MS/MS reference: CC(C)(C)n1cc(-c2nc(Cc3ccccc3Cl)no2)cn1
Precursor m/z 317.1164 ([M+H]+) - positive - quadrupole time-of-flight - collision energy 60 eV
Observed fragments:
Big peaks (>30%): 95.024,125.016,132.069
Mid-size peaks (5-30%): 89.039,99.000,131.061
Small peaks (<5%): 104.050,105.058
CCS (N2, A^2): 176.3
